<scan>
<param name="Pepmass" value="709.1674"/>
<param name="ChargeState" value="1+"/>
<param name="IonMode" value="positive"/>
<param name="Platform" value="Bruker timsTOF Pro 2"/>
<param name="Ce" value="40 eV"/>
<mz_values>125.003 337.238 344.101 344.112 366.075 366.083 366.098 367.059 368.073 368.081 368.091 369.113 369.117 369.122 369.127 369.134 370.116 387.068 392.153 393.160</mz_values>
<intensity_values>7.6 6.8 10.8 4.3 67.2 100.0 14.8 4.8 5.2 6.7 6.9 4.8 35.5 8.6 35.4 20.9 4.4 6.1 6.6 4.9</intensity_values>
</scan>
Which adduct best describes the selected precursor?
[2M+Na]+
Exact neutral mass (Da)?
343.0903
Suggest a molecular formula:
C16H14FN5OS
Unsaturation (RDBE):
12
Molecular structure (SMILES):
Cc1ccsc1C(=O)Nc1cc(-n2nnnc2C2CC2)ccc1F
